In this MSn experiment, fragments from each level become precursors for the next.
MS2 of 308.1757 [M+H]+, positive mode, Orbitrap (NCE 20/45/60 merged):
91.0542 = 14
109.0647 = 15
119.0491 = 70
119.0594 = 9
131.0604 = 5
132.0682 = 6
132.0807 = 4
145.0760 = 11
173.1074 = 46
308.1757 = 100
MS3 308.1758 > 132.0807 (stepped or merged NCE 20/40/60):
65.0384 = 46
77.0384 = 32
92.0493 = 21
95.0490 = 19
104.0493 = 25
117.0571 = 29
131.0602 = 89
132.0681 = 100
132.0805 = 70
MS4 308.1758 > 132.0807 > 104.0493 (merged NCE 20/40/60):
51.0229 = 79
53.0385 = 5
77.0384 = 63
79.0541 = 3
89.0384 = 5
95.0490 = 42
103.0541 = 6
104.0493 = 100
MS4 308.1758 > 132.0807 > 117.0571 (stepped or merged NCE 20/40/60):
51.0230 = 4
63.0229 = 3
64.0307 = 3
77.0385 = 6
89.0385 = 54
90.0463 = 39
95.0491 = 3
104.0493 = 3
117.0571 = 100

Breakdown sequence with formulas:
C19H22N3O+ -(C10H12N2O)-> C9H10N+ -(C2H4)-> C7H6N+
C19H22N3O+ -(C10H12N2O)-> C9H10N+ -(CH3)-> C8H7N+
- Molecular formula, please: C19H21N3O
- Compound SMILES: CCCn1c(CNC(=O)c2cccc(C)c2)nc2ccccc21
